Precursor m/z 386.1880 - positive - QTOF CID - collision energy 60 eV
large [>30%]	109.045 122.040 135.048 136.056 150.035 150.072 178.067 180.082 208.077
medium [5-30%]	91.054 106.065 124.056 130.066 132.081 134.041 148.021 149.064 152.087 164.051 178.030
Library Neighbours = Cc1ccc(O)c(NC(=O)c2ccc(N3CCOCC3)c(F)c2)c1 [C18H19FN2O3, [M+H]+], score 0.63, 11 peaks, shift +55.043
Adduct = [M+H]+
Formula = C21H24FN3O3
Fragments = 180.082 C10H11FNO+, 178.067 C10H9FNO+, 150.035 C8H5FNO+
Name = N-[5-(ethylcarbamoyl)-2-methylphenyl]-3-fluoro-5-(morpholin-4-yl)benzamide
Smiles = CCNC(=O)c1ccc(C)c(NC(=O)c2cc(F)cc(N3CCOCC3)c2)c1
